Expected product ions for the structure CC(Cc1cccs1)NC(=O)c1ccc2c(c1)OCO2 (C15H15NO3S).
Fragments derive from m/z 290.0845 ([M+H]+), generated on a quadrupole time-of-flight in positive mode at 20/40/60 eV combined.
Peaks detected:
290.0851 = 2, 192.0662 = 3, 166.0505 = 14, 149.0243 = 100, 125.0428 = 28, 123.0450 = 3, 121.0293 = 17, 97.0118 = 35
Collision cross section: 163.3
